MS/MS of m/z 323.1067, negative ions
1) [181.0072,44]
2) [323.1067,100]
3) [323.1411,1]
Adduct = [M-H]-
Formula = C15H20N2O4S
Fragments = 181.0072 C7H5N2O2S-
Smiles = CC(C)(C)CC(CC(=O)O)NS(=O)(=O)c1ccccc1C#N
Instrument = Orbitrap ID-X
Collision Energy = NCE 20
